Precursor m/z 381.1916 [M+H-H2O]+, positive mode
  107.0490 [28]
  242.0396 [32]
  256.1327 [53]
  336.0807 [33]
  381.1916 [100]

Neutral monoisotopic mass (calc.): 398.1954. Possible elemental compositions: C21H26N4O4 (-1.3 ppm), C12H25F3N10S (+3.1 ppm), C16H29F3N4O2S (-3.6 ppm); 44 CHNOPSFCl formulas within 5 ppm. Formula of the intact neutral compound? C21H26N4O4. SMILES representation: c1c(NC(C)=O)cnn1C1CCN(C(=O)COc2cccc3c2OC(C)(C)C3)C1. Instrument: Orbitrap ID-X. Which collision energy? 20% (normalized).
